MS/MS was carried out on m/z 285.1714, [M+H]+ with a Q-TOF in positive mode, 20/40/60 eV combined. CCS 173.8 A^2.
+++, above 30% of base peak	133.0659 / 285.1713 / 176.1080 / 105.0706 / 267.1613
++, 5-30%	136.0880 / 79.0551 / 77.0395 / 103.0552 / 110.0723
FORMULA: C16H20N4O
SMILES: Cc1ccc(NCCNC(=O)c2ccc(C)c(C)c2)nn1
